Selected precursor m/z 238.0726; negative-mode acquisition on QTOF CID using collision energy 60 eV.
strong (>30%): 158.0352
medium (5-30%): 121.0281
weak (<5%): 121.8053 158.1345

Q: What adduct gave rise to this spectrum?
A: [M-H]-
Q: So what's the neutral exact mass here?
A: 239.0807
Q: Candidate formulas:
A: C9H15F2NO2S (+3.0 ppm), C12H9N5O (-3.5 ppm), C6H14ClN5O3 (+5.7 ppm), C12H14FNOS (+7.8 ppm); 10 CHNOPSFCl formulas within 10 ppm
Q: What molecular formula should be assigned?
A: C12H9N5O
Q: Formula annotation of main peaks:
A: 158.0352 C8H4N3O-, 121.0281 C5H3N3O-
Q: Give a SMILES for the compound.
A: O=C(Nc1nc2ccccc2[nH]1)c1ccncn1
Q: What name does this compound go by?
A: N-(1H-1,3-benzodiazol-2-yl)pyrimidine-4-carboxamide
